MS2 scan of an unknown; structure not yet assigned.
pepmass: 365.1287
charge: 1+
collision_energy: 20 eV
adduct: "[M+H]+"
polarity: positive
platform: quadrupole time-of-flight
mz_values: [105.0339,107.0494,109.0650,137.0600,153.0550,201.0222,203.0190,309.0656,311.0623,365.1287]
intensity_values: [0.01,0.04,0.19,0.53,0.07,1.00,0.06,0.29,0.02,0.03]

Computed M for [M+H]+: 365.1287 - 1.0073 = 364.1214
113 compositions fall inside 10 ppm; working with C16H20N4O4S (+2.5 ppm; RDBE 9).
Reading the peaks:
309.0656 C12H13N4O4S+, loss of butene (C4H8)
201.0222 C8H9O4S+, loss of C8H12N4
137.0600 C8H9O2+, loss of C8H12N4O2S
109.0650 C7H9O+, loss of C9H12N4O3S
107.0494 C7H7O+, loss of C9H14N4O3S
Rough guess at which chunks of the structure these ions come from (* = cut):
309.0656 *n1cc(C#N)c(NS(=O)(=O)c2cc(OC)ccc2OC)n1
201.0222 *S(=O)(=O)c1cc(OC)ccc1OC
137.0600 *c1cc(OC)ccc1OC
Compound: COc1ccc(OC)c(S(=O)(=O)Nc2nn(C(C)(C)C)cc2C#N)c1; Formula: C16H20N4O4S
